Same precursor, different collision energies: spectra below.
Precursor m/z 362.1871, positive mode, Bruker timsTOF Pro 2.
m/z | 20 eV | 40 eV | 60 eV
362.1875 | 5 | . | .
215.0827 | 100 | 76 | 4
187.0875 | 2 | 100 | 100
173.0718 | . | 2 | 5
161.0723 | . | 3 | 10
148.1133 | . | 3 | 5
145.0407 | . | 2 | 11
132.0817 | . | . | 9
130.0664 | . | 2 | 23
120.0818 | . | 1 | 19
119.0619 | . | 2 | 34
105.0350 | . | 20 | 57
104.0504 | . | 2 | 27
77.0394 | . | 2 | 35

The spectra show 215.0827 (C12H11N2O2+) as the strongest signal at low energy, with 187.0875 (C11H11N2O+) taking its place at high energy.
adduct	[M+H]+
fragments	215.0827 C12H11N2O2+; 187.0875 C11H11N2O+; 145.0407 C8H5N2O+; 130.0664 C9H8N+; 120.0818 C8H10N+; 119.0619 C7H7N2+; 104.0504 C7H6N+; 77.0394 C6H5+
formula	C22H23N3O2
smiles	O=C(CCCc1nnc(-c2ccccc2)o1)N1CCCc2cccc(C)c21
